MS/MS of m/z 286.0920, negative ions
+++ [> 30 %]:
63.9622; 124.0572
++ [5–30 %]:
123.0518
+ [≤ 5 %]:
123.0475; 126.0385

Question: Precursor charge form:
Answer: [M-H]-
Question: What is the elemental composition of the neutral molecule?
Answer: C13H18FNO3S
Question: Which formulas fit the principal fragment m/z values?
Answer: 126.0385 C6H8NS-, 124.0572 C7H7FN-, 123.0475 C4H11O2S-, 63.9622 O2S-
Question: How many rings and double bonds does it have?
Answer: 5
Question: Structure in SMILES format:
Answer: S(=O)(=O)(CC1CCCCO1)Nc1ccc(F)cc1C
Question: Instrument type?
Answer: Bruker timsTOF Pro 2
Question: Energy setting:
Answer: 60 eV
Question: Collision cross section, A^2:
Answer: 164.0
